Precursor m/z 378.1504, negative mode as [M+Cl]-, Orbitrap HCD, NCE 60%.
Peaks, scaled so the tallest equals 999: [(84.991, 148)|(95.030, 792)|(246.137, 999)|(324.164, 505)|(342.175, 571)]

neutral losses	ClH (hydrogen chloride) to 342.175
formula	C18H22FN5O
smiles	Fc1cccc(C(=O)Nc2c(C)nc(N3CCN(C)CC3)nc2C)c1
